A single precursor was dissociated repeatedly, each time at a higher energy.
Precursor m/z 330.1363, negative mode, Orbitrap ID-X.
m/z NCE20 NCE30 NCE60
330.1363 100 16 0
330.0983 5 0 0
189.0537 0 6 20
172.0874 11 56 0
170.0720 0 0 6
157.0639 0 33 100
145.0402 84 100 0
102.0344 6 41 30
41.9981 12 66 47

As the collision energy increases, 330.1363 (C19H16N5O-) gives way to 157.0639 (C9H7N3-) as the dominant ion.
1. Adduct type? [M-H]-
2. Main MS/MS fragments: 172.0874 C10H10N3-, 157.0639 C9H7N3-, 145.0402 C8H5N2O-, 102.0344 C7H4N-, 41.9981 CNO-
3. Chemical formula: C19H17N5O
4. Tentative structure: c1(-c2nnc(CCNC(=O)c3cccc(C#N)c3)n2C)ccccc1
